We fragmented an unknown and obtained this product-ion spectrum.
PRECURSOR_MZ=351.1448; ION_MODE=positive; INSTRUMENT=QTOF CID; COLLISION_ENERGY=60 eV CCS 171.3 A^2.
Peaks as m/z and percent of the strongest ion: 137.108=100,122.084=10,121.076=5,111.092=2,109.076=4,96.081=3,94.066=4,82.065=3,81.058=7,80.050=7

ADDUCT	[M+H]+
FORMULA	C14H18F4N4O2
SMILES	Cc1nn(C)c(C)c1C(C)c1nc(COCC(F)(F)C(F)F)no1
